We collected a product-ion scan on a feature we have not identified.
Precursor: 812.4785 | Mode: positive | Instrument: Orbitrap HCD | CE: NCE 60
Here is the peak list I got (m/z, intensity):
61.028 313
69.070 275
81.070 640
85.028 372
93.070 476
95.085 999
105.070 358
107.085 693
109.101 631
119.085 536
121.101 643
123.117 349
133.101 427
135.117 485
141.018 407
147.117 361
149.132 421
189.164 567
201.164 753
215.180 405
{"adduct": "[M+NH4]+", "formula": "C42H66O14", "groups": "carboxylic acid; alcohol; glycoside", "smiles": "CC1(C)CCC2(C(=O)O)CCC3(C)C(=CCC4C5(C)CCC(OC6OC(C(=O)O)C(O)C(OC7OC(CO)C(O)C(O)C7O)C6O)C(C)(C)C5CCC43C)C2C1", "name": "Calenduloside G", "main_family": "Araliaceae"}
